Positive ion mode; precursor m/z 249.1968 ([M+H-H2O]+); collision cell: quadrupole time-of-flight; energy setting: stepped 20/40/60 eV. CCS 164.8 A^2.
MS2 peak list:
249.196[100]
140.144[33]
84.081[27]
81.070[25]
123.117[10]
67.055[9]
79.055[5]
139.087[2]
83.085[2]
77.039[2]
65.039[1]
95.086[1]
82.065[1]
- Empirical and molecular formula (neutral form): C15H26N2O2
- Rings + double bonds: 4
- Structural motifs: alcohol, urea
- What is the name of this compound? 1-(2-cyclohexylcyclopropyl)-3-{[1-(hydroxymethyl)cyclopropyl]methyl}urea
- Propose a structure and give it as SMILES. O=C(NCC1(CO)CC1)NC1CC1C1CCCCC1
